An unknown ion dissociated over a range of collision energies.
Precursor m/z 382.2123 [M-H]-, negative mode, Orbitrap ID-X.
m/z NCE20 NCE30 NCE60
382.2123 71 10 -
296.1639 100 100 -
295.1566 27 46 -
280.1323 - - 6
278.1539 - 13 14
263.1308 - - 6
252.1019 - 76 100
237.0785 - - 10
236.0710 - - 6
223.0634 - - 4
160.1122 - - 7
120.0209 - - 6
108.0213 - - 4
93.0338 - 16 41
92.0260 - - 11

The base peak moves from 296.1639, C19H22NO2-, at the lowest energy to 252.1019, C16H14NO2-, at the highest.
1. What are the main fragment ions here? 296.1639 C19H22NO2-, 295.1566 C19H21NO2-, 278.1539 C19H20NO-, 252.1019 C16H14NO2-, 93.0338 C6H5O-
2. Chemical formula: C22H29N3O3
3. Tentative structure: CC(Oc1ccc(C(=O)Nc2c(C(C)C)cccc2C(C)C)cc1)C(=O)NN
